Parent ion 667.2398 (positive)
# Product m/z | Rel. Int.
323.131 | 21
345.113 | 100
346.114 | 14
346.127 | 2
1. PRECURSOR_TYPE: [2M+Na]+
2. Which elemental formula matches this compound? C15H16F2N4O2
3. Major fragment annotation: 345.113 C15H16F2N4NaO2+
4. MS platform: Bruker timsTOF Pro 2
5. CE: 20 eV
6. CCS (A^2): 251.5
